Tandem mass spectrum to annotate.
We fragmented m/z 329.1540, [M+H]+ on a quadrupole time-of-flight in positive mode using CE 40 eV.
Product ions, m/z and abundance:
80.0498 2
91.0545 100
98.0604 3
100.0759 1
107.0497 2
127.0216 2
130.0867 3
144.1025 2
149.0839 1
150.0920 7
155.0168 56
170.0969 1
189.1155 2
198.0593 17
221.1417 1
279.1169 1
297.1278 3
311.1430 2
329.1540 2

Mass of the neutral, [M+H]+ basis: 329.1540 - 1.0073 = 328.1467 Da
52 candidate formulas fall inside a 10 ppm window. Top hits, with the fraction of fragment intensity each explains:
C14H22FN4O2P +0.9 ppm, 61%
C13H18F2N6O2 +2.4 ppm, 97%
C15H24N2O4S +3.2 ppm, 99%
C16H17FN6O +5.9 ppm, 67%
C12H20N6O5 -8.5 ppm, 60%
Equally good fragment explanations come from C15H24N2O4S and C13H18F2N6O2. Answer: C15H24N2O4S, with +3.2 ppm error and RDBE 5.
The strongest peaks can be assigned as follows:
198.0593 C9H12NO2S+, loss of C6H13NO2
155.0168 C7H7O2S+, loss of C8H18N2O2
150.0920 C9H12NO+, loss of C6H13NO3S
98.0604 C5H8NO+, loss of C10H17NO3S
91.0545 C7H7+, loss of C8H18N2O4S; benzyl/tropylium
Everything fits COC1CC(CO)N(Cc2cccc(S(=O)(=O)N(C)C)c2)C1, a C15H24N2O4S molecule.
